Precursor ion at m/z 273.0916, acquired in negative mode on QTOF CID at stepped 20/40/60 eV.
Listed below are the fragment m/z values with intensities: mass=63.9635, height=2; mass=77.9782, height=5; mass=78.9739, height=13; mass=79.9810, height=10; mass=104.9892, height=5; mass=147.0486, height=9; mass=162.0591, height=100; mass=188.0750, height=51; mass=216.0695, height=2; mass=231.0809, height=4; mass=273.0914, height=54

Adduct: [M-H]-
Precursor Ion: C11H17N2O4S-
Fragments: 231.0809 C9H15N2O3S-, 188.0750 C8H14NO2S-, 162.0591 C6H12NO2S-, 147.0486 C6H11O2S-, 104.9892 C2H3NO2S-, 79.9810 H2NO2S-, 78.9739 HNO2S-, 77.9782 CH2O2S-
Formula: C11H18N2O4S
Rdbe: 4
Smiles: CN1C(=O)CC(NS(=O)(=O)CC2CCCC2)C1=O
Name: 1-cyclopentyl-N-(1-methyl-2,5-dioxopyrrolidin-3-yl)methanesulfonamide
